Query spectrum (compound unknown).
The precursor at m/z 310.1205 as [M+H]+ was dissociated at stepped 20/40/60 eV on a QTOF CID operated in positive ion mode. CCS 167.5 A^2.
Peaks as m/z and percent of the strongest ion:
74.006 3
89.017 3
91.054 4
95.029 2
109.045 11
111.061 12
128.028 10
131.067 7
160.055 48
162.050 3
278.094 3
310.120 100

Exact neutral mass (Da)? 309.1123
Fragment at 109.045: C7H6F+
Write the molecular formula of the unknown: C12H18F3N3OS
IHD? 4
What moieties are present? methoxy; trifluoromethyl
Proposed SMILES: COCc1nnc(N(C)C2CCC(C(F)(F)F)CC2)s1
